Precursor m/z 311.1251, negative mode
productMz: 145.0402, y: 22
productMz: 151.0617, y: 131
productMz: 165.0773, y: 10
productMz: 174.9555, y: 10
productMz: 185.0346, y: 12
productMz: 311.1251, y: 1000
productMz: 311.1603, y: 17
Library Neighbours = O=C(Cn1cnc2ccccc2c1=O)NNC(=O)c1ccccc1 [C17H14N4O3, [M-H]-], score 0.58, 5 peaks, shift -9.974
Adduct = [M-H]-
Candidate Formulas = C15H24N2OS2 (-2.0 ppm), C23H17F (+3.0 ppm), C15H16N6O2 (-3.5 ppm), C12H25O7P (-4.5 ppm); 21 CHNOPSFCl formulas within 5 ppm
Formula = C15H16N6O2
Rdbe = 11
Smiles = CC(C)c1nc(NC(=O)Cn2cnc3ccccc3c2=O)n[nH]1
Name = N-(5-isopropyl-1H-1,2,4-triazol-3-yl)-2-(4-oxo-3(4H)-quinazolinyl)acetamide
Instrument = Orbitrap ID-X
Collision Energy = NCE 20
